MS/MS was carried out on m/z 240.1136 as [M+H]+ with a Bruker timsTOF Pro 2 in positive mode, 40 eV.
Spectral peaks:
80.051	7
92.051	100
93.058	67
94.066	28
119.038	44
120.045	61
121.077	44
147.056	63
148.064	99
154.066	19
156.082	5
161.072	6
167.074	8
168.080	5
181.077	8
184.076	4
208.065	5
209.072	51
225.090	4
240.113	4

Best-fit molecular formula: C14H13N3O
Report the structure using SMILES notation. CN(Cc1ccccn1)c1nc2ccccc2o1
